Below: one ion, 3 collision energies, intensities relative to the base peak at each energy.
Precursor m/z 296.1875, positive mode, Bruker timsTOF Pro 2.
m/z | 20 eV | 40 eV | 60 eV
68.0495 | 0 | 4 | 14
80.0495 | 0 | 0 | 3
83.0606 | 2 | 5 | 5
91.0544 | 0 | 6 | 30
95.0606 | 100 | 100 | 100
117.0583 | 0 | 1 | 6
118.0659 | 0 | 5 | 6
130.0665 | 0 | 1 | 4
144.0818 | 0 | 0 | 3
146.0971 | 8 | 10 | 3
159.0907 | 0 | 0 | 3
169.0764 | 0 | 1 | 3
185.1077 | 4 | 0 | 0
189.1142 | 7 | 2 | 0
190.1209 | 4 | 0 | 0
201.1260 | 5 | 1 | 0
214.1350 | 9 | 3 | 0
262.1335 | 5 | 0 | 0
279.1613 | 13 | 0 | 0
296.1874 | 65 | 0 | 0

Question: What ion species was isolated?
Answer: [M+H]+
Question: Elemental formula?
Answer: C17H21N5
Question: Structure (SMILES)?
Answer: c1(C)ccccc1-n1ncc(NCc2cn(C)cn2)c1CC
